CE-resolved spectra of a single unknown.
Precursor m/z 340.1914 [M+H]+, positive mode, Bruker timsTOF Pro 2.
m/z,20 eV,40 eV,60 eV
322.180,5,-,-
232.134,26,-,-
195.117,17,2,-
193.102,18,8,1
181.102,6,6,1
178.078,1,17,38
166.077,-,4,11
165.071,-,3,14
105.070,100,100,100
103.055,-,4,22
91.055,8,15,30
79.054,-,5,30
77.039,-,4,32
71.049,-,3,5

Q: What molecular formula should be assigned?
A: C21H25NO3
Q: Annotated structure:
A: O=C(CC1CCCO1)NCc1cccc(COCc2ccccc2)c1
Q: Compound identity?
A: N-({3-[(benzyloxy)methyl]phenyl}methyl)-2-(oxolan-2-yl)acetamide
